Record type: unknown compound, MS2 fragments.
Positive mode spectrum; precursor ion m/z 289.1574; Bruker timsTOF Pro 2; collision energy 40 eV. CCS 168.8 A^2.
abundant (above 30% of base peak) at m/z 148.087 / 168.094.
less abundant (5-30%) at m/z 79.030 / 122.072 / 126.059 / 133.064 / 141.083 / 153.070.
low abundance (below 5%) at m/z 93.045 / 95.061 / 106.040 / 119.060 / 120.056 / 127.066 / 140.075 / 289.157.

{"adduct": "[M+H]+", "formula": "C14H17FN6", "smiles": "CCc1ncnc(N2CCN(c3cnccn3)CC2)c1F"}
